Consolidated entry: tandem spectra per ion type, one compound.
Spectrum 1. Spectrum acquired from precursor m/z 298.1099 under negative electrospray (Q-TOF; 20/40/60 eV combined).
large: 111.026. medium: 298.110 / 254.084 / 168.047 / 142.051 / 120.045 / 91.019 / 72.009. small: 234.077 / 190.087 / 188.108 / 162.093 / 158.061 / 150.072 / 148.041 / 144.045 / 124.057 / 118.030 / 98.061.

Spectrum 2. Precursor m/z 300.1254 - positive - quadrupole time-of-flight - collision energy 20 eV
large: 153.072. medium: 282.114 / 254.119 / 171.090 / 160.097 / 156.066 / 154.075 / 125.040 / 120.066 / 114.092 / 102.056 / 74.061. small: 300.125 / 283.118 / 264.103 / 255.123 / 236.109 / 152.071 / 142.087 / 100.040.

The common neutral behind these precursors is 299.1172 from 298.1099 as [M-H]-; 299.1181 from 300.1254 as [M+H]+.
- Empirical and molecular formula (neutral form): C14H18FNO5
- Assign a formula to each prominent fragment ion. from the [M-H]- precursor, 254.084 C12H13FNO4-, 168.047 C8H7FNO2-, 142.051 C6H8NO3-, 111.026 C6H4FO-, 72.009 C2H2NO2-
- SMILES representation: CCC(Oc1ccccc1F)C(=O)NC(C(=O)O)C(C)O
- Compound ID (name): (2S,3R)-2-[2-(2-fluorophenoxy)butanamido]-3-hydroxybutanoic acid
